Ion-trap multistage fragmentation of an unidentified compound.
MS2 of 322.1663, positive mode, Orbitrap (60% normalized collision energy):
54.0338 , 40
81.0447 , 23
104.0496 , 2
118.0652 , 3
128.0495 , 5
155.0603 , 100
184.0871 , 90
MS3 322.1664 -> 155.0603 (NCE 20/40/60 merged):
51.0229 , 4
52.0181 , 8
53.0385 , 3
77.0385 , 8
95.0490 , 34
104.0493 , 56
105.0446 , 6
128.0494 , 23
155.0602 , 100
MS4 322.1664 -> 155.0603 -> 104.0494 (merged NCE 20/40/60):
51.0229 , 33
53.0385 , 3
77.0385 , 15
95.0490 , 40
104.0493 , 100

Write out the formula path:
C18H20N5O+ -(C8H13N3O)-> C10H7N2+ -(C3HN)-> C7H6N+
ADDUCT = [M+H]+
FORMULA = C18H19N5O
SMILES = COC1(c2ccnn2C)CN(c2ccnc(-c3ccccc3)n2)C1
